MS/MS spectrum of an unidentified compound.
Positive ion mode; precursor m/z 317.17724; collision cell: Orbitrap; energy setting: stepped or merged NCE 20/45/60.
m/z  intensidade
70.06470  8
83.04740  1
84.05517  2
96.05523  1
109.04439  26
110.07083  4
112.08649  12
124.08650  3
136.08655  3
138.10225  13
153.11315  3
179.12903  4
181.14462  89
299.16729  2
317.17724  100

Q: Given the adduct [M+H]+, what is the neutral mass? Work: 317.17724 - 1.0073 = 316.1700 Da.
We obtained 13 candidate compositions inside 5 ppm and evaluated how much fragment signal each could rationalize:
C17H21FN4O +0.1 ppm, 97%
C14H22F2N4O2 -3.5 ppm, 98%
C10H18F2N10 +5.0 ppm, 97%
While C17H21FN4O and C14H22F2N4O2 explain an equal share of the peaks, the assignment goes to C17H21FN4O (+0.1 ppm, RDBE 9).
What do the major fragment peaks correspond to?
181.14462 C9H17N4+, loss of C8H5FO
179.12903 C9H15N4+, loss of C8H7FO
153.11315 C7H13N4+, loss of C10H9FO
138.10225 C7H12N3+, loss of C10H10FNO
124.08650 C6H10N3+, loss of C11H12FNO
112.08649 C5H10N3+, loss of C12H12FNO
110.07083 C5H8N3+, loss of C12H14FNO
109.04439 C7H6F+, loss of C10H16N4O; fluorobenzyl
70.06470 C4H8N+, loss of C13H14FN3O
Assign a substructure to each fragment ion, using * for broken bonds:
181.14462 *N1CCN(c2nccn2CC)CC1
179.12903 *N1CCN(c2nccn2CC)CC1
153.11315 *N1CCN(c2nccn2*)CC1
112.08649 *N(*)c1nccn1CC
Candidate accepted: CCn1ccnc1N1CCN(C(=O)Cc2ccc(F)cc2)CC1, C17H21FN4O.
